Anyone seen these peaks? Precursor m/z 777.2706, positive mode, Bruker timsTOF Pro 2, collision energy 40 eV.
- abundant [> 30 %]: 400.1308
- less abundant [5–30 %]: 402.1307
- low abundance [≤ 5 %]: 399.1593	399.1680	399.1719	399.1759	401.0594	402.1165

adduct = [2M+Na]+
neutral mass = 377.1409
formula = C18H23N3O4S
